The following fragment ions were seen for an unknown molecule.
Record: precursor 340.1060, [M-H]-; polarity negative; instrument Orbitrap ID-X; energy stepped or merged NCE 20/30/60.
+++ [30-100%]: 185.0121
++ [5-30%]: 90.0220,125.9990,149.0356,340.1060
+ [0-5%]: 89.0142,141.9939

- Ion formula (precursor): C15H19ClN3O4-
- What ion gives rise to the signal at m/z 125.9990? C5H3ClN2-
- Neutral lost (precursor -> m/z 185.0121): C8H13NO2
- Write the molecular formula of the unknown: C15H20ClN3O4
- Propose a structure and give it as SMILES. COC(=O)c1ncc(NC(=O)NCC2CCCC(C)O2)cc1Cl
